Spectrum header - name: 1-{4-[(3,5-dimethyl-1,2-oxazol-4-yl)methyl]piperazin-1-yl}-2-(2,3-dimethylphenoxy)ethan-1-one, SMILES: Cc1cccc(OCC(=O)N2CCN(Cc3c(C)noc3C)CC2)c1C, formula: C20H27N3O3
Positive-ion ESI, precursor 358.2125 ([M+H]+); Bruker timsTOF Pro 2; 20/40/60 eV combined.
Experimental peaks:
68.0497 [21%] [C4H6N+]  83.0613 [4%] [C4H7N2+]  105.0693 [3%] [C8H9+]  110.0604 [100%] [C6H8NO+]  126.0790 [24%] [C6H10N2O+]  231.1504 [5%] [C14H19N2O+]  249.1607 [69%] [C14H21N2O2+]  261.1639 [6%]  262.0597 [3%]  358.2116 [23%] [C20H28N3O3+]
Collision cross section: 252.6
